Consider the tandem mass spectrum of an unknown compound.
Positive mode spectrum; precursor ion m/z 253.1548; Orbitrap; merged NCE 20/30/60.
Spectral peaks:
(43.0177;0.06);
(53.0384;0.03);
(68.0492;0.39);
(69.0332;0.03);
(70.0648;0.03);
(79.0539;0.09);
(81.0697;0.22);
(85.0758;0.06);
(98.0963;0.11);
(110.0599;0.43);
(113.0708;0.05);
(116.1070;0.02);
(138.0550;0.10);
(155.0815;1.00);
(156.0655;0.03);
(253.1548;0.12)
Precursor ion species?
[M+H]+
Predicted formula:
C13H20N2O3
What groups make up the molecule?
amide, alcohol
Structure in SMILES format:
Cc1noc(C)c1CC(=O)NC1(CO)CCCC1
